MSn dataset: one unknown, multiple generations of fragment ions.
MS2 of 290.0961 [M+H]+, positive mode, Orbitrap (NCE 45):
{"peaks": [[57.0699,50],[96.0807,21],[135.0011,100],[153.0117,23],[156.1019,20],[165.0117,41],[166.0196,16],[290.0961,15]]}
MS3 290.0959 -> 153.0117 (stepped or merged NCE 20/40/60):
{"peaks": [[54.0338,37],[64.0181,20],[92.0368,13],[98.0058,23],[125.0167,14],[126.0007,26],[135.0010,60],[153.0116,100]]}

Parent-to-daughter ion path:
C14H16N3O2S+ -(C8H11NO)-> C6H5N2OS+
1. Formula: C14H15N3O2S
2. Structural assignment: c1(=O)c2ccsc2ncn1Cc1cc(C(C)(C)C)on1
